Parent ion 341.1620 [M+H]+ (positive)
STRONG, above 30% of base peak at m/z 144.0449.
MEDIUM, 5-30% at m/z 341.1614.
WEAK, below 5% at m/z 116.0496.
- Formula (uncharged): C18H20N4O3
- Annotated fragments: 144.0449 C9H6NO+
- Seeing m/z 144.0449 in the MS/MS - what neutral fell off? C9H15N3O2
- Functional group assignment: amide; benzene ring; indole; morpholine
- Top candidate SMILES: CC(C)c1nnc(C2CN(C(=O)c3ccc4cc[nH]c4c3)CCO2)o1
- Instrument: Bruker timsTOF Pro 2
- Collision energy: 20 eV
- Collision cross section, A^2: 183.3
